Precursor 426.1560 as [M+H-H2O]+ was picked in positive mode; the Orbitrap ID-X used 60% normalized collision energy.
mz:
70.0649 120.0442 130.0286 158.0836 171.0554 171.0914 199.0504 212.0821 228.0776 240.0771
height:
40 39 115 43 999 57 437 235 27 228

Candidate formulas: C24H21N5O4 (-0.1 ppm), C20H26FNO9 (+0.3 ppm), C19H24F3N5O2S (-2.2 ppm), C20H30Cl2F3NO2 (-2.9 ppm); 98 CHNOPSFCl formulas within 5 ppm. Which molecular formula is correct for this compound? C24H21N5O4. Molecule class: Organoheterocyclic compounds > Diazanaphthalenes > Benzodiazines. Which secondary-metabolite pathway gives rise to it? Alkaloids; Anthranilic acid alkaloids; Quinazoline alkaloids. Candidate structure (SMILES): c1cccc2c(=O)n3c(nc12)C1OC2(CC3C(=O)N1C)c1ccccc1N1C(=O)C(C)NC12. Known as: Cottoquinazoline F. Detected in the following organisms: Aspergillus fischeri.
